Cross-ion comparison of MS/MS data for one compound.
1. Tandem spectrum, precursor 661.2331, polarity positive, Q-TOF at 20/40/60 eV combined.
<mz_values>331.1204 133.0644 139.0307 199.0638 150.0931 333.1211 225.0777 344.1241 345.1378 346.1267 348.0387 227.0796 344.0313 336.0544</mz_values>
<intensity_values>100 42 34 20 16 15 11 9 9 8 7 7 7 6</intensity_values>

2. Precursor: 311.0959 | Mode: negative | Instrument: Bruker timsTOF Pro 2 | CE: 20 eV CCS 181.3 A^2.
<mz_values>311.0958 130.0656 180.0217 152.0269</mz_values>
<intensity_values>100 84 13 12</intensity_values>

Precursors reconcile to 330.1129 from 661.2331 as [2M+H]+, 330.1137 from 311.0959 as [M-H-H2O]-.
formula: C18H19ClN2O2
fragments: from the [2M+H]+ precursor, 331.1204 C18H20ClN2O2+, 199.0638 C9H12ClN2O+, 150.0931 C9H12NO+, 139.0307 C8H8Cl+, 133.0644 C9H9O+
smiles: Cc1cc(CNC(=O)NC2c3ccccc3CC2O)ccc1Cl
